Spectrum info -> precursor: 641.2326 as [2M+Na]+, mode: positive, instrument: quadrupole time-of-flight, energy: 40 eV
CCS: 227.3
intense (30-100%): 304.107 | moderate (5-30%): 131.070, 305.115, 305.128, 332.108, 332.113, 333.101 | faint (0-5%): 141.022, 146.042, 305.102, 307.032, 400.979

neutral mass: 309.1226
formula: C16H15N5O2
rdbe: 12
name: N-{[3-(hydroxymethyl)phenyl]methyl}-3-(1H-1,2,3,4-tetrazol-1-yl)benzamide
smiles: O=C(NCc1cccc(CO)c1)c1cccc(-n2cnnn2)c1
